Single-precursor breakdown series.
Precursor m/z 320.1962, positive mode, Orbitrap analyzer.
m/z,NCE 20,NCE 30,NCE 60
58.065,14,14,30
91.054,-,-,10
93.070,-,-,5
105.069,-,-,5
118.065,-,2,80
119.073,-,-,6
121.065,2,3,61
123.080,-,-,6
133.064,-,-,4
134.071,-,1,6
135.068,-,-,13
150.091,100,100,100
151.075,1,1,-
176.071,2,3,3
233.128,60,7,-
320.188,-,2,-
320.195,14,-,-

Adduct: [M+H]+
Fragments: 233.128 C13H17N2O2+, 150.091 C9H12NO+, 135.068 C8H9NO+, 121.065 C8H9O+, 118.065 C8H8N+, 91.054 C7H7+, 58.065 C3H8N+
Formula: C17H25N3O3
Smiles: COc1ccccc1C(CNC(=O)NC1CC1)N1CCOCC1
